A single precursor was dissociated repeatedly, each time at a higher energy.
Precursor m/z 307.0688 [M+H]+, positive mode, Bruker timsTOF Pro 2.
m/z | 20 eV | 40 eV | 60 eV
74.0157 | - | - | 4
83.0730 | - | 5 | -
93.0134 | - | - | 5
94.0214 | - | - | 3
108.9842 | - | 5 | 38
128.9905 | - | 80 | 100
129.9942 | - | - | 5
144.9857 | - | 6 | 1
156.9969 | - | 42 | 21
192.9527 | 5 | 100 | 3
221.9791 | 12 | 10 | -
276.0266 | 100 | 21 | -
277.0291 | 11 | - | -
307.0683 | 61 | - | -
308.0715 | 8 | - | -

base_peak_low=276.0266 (C11H12ClFNO2S+); base_peak_high=128.9905 (C6H3ClF+)
Fragment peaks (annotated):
276.0266 C11H12ClFNO2S+, 221.9791 C7H6ClFNO2S+, 192.9527 C6H3ClFO2S+, 128.9905 C6H3ClF+, 108.9842 C6H2Cl+
Formula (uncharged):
C12H16ClFN2O2S
Suggested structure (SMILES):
CNC1CCCN(S(=O)(=O)c2cccc(Cl)c2F)C1
